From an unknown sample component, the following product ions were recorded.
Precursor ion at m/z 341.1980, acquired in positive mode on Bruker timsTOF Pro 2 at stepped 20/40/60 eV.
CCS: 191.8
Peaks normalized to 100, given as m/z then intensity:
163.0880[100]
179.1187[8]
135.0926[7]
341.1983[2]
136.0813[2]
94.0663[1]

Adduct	[M+H]+
Formula	C19H24N4O2
Smiles	Cc1cc(C)c(NC(=O)N2CCN(c3ccccc3O)CC2)c(C)n1
Name	4-(2-hydroxyphenyl)-N-(2,4,6-trimethylpyridin-3-yl)piperazine-1-carboxamide
